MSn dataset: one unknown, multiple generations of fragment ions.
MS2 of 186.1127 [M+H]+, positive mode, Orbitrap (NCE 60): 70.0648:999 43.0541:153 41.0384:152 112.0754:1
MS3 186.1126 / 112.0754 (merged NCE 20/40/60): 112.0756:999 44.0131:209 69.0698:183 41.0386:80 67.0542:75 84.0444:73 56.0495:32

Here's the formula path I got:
C9H16NO3+, minus C3H6O2 gives C6H10NO+
Formula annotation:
C9H15NO3
Output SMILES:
CC(C)C(=O)N1CCCC1C(=O)O
What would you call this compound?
1-(2-methylpropanoyl)pyrrolidine-2-carboxylic acid
